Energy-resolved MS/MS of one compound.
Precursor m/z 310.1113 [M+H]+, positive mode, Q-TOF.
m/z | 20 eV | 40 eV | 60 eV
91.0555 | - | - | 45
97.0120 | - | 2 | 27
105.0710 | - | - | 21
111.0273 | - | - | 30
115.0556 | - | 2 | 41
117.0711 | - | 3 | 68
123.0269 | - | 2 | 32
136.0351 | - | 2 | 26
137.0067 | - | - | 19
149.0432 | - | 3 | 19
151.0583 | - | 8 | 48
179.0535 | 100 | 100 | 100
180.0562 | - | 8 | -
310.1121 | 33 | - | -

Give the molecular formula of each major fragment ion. 179.0535 C10H11OS+; 151.0583 C9H11S+; 149.0432 C9H9S+; 137.0067 C7H5OS+; 136.0351 C8H8S+; 123.0269 C7H7S+; 111.0273 C6H7S+; 97.0120 C5H5S+. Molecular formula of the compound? C15H19NO4S. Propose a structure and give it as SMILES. CC1CCc2c(C(=O)N3CCOC(C(=O)O)C3)csc2C1.
